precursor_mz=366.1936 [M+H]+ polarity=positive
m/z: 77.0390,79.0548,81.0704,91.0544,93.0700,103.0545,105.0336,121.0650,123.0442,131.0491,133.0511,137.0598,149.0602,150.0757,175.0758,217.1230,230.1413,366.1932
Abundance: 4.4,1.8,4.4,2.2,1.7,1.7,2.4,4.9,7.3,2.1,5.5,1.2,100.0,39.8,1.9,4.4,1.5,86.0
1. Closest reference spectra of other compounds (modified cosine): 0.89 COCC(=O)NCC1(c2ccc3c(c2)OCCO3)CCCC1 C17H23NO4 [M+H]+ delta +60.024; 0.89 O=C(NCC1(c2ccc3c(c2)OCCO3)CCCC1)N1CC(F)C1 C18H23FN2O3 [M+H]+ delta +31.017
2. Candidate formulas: C13H28F4N3O2P (+2.2 ppm), C20H23N5O2 (+3.1 ppm), C15H29FN3O4P (-4.5 ppm), C13H28N5O5P (+9.6 ppm); 40 CHNOPSFCl formulas within 10 ppm
3. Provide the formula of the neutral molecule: C20H23N5O2
4. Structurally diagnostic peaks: 77.0390 = phenyl
5. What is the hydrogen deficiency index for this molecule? 12
6. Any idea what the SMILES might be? Cn1ncc2c(NCC3(c4ccc5c(c4)OCCO5)CCCC3)ncnc21
7. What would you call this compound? N-{[1-(2,3-dihydro-1,4-benzodioxin-6-yl)cyclopentyl]methyl}-1-methyl-1H-pyrazolo[3,4-d]pyrimidin-4-amine
8. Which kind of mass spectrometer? Bruker timsTOF Pro 2
9. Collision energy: stepped 20/40/60 eV
10. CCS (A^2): 183.3
